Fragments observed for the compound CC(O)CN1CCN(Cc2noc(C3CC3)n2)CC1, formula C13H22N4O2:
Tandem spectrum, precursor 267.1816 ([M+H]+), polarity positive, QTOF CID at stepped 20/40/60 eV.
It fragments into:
strong (>30%): 98.084 [C5H10N2+] 157.134 [C8H17N2O+] 267.182 [C13H23N4O2+]
medium (5-30%): 70.065 [C4H8N+] 97.076 [C5H9N2+] 100.076 [C5H10NO+] 114.092 [C6H12NO+]
weak (<5%): 83.061 [C4H7N2+]
